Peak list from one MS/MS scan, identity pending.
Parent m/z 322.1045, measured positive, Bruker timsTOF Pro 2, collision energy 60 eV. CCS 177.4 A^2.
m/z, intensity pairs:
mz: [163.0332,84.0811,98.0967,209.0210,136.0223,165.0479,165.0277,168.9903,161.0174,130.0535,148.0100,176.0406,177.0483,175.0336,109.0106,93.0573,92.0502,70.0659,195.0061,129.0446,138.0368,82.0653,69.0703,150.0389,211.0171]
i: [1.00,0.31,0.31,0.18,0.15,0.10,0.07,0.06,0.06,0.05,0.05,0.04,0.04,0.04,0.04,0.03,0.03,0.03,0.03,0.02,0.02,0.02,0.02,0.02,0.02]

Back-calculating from [M+H]+, 322.1045 - 1.0073 yields a neutral mass of 321.0972 Da.
Mass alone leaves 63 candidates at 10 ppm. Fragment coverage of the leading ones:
C15H19N3OS2 +0.8 ppm, 95%
C10H22F2NO4PS -0.9 ppm, 93%
C14H21ClFNO2S +2.1 ppm, 93%
C12H20FN3O2S2 -2.7 ppm, 93%
Tied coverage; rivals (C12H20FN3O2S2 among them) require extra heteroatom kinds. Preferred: C15H19N3OS2, +0.8 ppm, RDBE 8.
Taking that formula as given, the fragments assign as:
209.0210 C9H9N2S2+, loss of C6H11NO
165.0479 C8H9N2S+, loss of C7H11NOS
163.0332 C8H7N2S+, loss of C7H13NOS
161.0174 C8H5N2S+, loss of C7H15NOS
148.0100 C7H4N2S+, loss of C8H16NOS
98.0967 C6H12N+, loss of C9H8N2OS2
93.0573 C6H7N+, loss of C9H13N2OS2
92.0502 C6H6N+, loss of C9H14N2OS2
84.0811 C5H10N+, loss of C10H10N2OS2; tetrahydropyridinium (piperidine type)
Suggested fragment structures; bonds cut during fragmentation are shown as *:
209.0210 *CSc1ncnc2sc(C)c(C)c12
165.0479 *c1ncnc2sc(C)c(C)c12
163.0332 *c1ncnc2sc(C)c(C)c12
161.0174 *c1ncnc2sc(C)c(C)c12
Record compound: 2-({5,6-dimethylthieno[2,3-d]pyrimidin-4-yl}sulfanyl)-1-(piperidin-1-yl)ethan-1-one [C15H19N3OS2] Cc1sc2ncnc(SCC(=O)N3CCCCC3)c2c1C
